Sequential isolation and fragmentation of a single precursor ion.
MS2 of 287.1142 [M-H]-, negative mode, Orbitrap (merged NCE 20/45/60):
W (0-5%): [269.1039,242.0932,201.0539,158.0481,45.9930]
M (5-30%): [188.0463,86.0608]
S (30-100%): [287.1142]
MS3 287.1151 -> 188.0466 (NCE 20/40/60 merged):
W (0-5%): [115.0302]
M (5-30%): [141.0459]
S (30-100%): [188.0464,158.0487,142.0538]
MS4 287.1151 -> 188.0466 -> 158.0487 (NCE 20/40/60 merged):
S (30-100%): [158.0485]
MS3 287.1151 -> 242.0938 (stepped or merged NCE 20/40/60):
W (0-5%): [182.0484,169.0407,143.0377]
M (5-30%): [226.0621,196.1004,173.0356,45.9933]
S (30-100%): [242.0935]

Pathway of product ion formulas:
C14H15N4O3- -(C5H9NO)-> C9H6N3O2- -(NO)-> C9H6N2O-
C14H15N4O3- -(CH3NO)-> C13H12N3O2-
{"formula": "C14H16N4O3", "smiles": "CC(C)(CNc1ccnc2c([N+](=O)[O-])cccc12)C(N)=O"}
